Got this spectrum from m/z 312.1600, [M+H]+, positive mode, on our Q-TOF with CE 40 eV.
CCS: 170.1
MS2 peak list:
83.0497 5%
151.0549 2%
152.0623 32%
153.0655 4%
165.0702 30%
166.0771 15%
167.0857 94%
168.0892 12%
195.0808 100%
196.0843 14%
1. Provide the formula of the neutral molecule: C19H21NO3
2. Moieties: amide, alcohol, benzene ring
3. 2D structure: Cc1ccccc1-c1ccccc1C(=O)NC1CCOCC1O
